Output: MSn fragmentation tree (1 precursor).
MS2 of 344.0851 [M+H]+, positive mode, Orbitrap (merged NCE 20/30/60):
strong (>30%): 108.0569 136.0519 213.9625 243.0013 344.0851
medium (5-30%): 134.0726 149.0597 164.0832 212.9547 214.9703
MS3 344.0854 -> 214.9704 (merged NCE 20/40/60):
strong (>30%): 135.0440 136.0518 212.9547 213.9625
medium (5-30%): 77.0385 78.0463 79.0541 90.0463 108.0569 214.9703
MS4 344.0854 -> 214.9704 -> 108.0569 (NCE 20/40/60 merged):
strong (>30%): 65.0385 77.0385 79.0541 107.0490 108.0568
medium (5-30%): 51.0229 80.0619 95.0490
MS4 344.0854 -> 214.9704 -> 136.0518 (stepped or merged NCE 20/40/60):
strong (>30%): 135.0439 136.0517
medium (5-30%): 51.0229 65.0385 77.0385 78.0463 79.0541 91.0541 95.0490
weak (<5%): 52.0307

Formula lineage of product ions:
C15H23BrNO3+ -(C7H15NO)-> C8H8BrO2+
1. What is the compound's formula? C15H22BrNO3
2. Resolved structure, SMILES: O(C)c1cc(Br)cc(CNCC2CCCO2)c1OCC
